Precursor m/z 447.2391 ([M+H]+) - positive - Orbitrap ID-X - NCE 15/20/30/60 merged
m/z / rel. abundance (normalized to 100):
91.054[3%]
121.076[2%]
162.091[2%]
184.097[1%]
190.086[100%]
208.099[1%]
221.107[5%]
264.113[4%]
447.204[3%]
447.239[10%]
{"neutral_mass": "446.2318", "formula": "C26H30N4O3", "smiles": "C1CN(C(=O)c2ccc(N3CCOCC3)cc2)CCC1Cn1c(C)nc2ccccc2c1=O"}
